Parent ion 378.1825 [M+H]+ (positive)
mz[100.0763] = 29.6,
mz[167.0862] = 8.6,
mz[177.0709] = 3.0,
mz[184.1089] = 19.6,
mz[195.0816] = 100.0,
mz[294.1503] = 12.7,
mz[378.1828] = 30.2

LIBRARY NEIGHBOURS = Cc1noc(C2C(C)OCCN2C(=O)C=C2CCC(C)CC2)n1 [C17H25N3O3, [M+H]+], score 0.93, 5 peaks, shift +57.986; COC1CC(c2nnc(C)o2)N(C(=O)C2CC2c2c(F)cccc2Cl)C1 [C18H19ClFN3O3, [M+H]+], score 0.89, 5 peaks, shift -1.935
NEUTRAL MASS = 377.1739
CANDIDATE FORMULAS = C10H26F2N7O4P (+0.1 ppm), C22H23N3O3 (+3.4 ppm), C16H24N7O2P (+6.1 ppm), C17H32NO4PS (-9.9 ppm); 72 CHNOPSFCl formulas within 10 ppm
FORMULA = C22H23N3O3
FRAGMENTS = 195.0816 C14H11O+, 184.1089 C8H14N3O2+, 100.0763 C5H10NO+
SMILES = c1cc(C2CC2C(=O)N2CC(OC)CC2c2nnc(C)o2)cc2ccccc12
NAME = 2-[(2R,4S)-4-methoxy-1-[2-(naphthalen-2-yl)cyclopropanecarbonyl]pyrrolidin-2-yl]-5-methyl-1,3,4-oxadiazole
INSTRUMENT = Bruker timsTOF Pro 2
COLLISION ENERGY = 20 eV
CCS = 198.9
